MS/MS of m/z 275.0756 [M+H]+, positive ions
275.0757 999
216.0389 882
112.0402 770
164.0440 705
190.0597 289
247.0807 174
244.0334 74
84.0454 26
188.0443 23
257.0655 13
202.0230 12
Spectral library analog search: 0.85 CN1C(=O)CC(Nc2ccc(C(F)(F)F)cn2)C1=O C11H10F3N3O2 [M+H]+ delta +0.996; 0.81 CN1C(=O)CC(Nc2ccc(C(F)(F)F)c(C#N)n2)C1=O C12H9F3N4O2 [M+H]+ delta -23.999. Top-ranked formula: C10H9F3N4O2. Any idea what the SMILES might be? CN1C(=O)CC(Nc2ccc(C(F)(F)F)nn2)C1=O. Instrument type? Bruker timsTOF Pro 2. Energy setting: 20 eV. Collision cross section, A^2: 155.9.
